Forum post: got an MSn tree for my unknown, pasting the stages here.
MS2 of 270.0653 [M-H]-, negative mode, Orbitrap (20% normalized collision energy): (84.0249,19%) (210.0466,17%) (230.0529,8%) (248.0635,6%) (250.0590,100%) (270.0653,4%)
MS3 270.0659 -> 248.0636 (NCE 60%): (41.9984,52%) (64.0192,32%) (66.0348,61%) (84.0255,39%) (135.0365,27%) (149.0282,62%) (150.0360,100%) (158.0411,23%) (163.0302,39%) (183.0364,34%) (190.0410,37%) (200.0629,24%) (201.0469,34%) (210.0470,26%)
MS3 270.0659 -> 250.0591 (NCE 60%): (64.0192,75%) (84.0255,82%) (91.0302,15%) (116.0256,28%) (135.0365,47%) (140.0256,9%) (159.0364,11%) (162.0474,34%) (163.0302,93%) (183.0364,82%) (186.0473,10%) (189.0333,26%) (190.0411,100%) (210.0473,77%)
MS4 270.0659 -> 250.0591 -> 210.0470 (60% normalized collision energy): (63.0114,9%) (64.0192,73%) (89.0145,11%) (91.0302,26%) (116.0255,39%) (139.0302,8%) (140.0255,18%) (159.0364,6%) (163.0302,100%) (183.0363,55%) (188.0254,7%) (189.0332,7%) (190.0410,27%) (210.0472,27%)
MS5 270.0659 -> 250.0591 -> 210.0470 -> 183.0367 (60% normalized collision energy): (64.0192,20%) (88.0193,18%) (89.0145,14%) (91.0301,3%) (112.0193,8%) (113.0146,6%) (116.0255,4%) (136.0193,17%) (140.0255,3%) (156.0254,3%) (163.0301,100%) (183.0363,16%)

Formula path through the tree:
C12H8F4N3- -(FH)-> C12H7F3N3- -(F2H2)-> C12H5FN3- -(CHN)-> C11H4FN2-
Give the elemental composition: C12H9F4N3. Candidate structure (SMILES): Fc1ccc2ncnc(NC3CC3C(F)(F)F)c2c1.
